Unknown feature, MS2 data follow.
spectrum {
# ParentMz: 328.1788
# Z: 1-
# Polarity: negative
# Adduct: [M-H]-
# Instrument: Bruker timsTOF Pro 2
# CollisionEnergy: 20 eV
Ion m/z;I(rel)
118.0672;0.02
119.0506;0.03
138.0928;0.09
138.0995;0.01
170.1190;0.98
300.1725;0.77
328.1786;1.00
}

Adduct [M-H]- -> M = 328.1788 + 1.0073 = 329.1861 Da
Got 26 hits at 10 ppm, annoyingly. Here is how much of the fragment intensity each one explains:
C14H24FN5O3 -0.7 ppm, 100%
C15H28N3O3P -2.3 ppm, 99%
C17H23N5O2 +2.7 ppm, 100%
C16H28ClN3O2 -2.8 ppm, 99%
C14H27N5O2S -7.5 ppm, 100%
Result: C17H23N5O2 (+2.7 ppm, RDBE 9). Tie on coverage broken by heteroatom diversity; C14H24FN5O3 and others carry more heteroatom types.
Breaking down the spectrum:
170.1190 C9H16NO2-, loss of C8H6N4
138.0928 C8H12NO-, loss of C9H10N4O
119.0506 C8H7O-, loss of C9H15N5O
These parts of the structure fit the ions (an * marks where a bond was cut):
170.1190 *NC(=O)CC1CCC(OC)CC1
138.0928 *NC(=O)CC1CCC(*)CC1
The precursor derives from 2-(4-methoxycyclohexyl)-N-{[4-(1H-1,2,3,4-tetrazol-5-yl)phenyl]methyl}acetamide (C17H23N5O2), SMILES C1(OC)CCC(CC(=O)NCc2ccc(-c3nnn[nH]3)cc2)CC1.
